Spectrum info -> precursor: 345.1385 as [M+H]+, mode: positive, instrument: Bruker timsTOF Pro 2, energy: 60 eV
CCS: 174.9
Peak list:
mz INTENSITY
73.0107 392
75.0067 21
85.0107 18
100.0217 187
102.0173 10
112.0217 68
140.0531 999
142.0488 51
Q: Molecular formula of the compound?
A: C17H20N4O2S
Q: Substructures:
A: nitrile, urea, benzene ring, thiazole
Q: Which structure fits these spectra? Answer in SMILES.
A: Cc1cnc(C(C)(C)NC(=O)NCCOc2ccc(C#N)cc2)s1
